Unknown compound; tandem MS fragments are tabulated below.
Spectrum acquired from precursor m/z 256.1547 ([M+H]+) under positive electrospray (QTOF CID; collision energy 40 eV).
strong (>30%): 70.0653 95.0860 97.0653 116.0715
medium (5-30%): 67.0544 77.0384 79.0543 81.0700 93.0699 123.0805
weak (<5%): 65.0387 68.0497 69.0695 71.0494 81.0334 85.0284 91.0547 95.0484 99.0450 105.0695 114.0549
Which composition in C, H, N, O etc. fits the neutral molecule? C13H21NO4
Best-matching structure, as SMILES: O=C(O)C1CCCN1C(=O)CCC1CCCOC1
Can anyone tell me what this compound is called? (2R)-1-[3-(oxan-3-yl)propanoyl]pyrrolidine-2-carboxylic acid
